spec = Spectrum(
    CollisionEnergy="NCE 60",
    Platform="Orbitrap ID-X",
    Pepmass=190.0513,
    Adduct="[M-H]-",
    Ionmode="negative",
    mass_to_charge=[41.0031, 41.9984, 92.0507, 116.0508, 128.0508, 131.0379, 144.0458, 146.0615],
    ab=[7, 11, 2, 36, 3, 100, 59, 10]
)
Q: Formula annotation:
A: C10H9NO3
Q: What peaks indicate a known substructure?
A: 41.9984 = cyanate
Q: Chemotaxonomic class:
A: Organoheterocyclic compounds > Indoles and derivatives
Q: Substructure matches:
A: carboxylic acid, lactam, benzene ring
Q: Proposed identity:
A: Oxindole-3-acetic acid
Q: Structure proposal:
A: O=C(O)CC1C(=O)Nc2ccccc21
